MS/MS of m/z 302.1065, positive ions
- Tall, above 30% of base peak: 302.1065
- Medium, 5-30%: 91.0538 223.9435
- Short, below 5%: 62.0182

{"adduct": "[M+H]+", "formula": "C14H15N5OS", "fragments": "91.0538 C7H7+; 62.0182 C2H6S+", "diagnostic_ions": "91.0538 = benzyl/tropylium", "smiles": "Nc1ncn(Cc2ccccc2)c2nc(SCCO)nc1-2", "instrument": "Orbitrap ID-X", "collision_energy": "20% (normalized)"}
